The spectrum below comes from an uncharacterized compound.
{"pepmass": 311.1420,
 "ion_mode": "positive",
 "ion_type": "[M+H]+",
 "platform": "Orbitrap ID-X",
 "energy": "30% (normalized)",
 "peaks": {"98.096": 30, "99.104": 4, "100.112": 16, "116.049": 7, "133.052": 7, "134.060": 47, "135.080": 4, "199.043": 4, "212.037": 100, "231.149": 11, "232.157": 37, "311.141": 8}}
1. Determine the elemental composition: C15H22N2O3S
2. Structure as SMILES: CC1CCN(C(=O)c2ccccc2N(C)S(C)(=O)=O)CC1
